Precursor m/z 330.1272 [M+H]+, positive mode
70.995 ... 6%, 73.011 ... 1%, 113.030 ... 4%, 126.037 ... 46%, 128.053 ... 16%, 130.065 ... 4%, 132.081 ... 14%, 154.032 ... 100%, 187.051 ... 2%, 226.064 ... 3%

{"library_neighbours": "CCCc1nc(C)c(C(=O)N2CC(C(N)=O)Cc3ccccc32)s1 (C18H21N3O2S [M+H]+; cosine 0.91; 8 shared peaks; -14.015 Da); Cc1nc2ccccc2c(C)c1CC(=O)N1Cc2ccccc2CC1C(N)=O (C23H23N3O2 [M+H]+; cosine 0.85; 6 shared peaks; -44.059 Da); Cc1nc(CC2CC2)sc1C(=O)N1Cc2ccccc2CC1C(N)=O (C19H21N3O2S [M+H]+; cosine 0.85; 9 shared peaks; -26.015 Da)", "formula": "C17H19N3O2S", "rdbe": "10", "smiles": "CCc1nc(C)c(C(=O)N2Cc3ccccc3CC2C(N)=O)s1", "name": "(3S)-2-(2-ethyl-4-methyl-1,3-thiazole-5-carbonyl)-1,2,3,4-tetrahydroisoquinoline-3-carboxamide", "instrument": "Bruker timsTOF Pro 2", "collision_energy": "40 eV", "ccs": "178.6"}
